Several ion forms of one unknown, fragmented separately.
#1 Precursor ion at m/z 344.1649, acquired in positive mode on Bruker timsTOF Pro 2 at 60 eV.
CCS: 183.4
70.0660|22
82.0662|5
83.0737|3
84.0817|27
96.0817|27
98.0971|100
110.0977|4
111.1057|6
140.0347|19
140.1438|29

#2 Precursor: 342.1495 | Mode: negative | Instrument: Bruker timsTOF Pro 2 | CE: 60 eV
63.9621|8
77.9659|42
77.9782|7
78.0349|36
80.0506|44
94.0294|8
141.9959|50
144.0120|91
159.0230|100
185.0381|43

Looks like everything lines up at 343.1576 from 344.1649 as [M+H]+, 343.1568 from 342.1495 as [M-H]- neutral.
{"formula": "C15H25N3O4S", "fragments": "from the [M+H]+ precursor, 140.1438 C9H18N+, 98.0971 C6H12N+, 96.0817 C6H10N+, 84.0817 C5H10N+, 70.0660 C4H8N+", "smiles": "CCCCN1CCC(NS(=O)(=O)c2cc(C(=O)O)n(C)c2)CC1"}
